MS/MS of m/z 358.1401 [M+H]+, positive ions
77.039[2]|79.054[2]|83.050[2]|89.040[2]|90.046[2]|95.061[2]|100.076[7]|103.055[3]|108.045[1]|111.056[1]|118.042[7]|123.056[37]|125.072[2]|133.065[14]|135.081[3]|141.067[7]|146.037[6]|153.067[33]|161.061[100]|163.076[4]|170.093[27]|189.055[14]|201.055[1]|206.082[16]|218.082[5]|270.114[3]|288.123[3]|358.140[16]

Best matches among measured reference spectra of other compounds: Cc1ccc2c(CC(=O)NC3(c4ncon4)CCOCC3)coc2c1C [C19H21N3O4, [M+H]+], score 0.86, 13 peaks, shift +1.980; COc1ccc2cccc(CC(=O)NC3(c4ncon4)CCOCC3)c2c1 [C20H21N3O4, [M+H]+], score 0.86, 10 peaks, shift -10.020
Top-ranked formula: C18H19N3O5
Connectivity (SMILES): COc1ccc2c(CC(=O)NC3(c4ncon4)CCOCC3)coc2c1
Which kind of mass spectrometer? Bruker timsTOF Pro 2
Energy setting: stepped 20/40/60 eV
CCS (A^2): 177.9
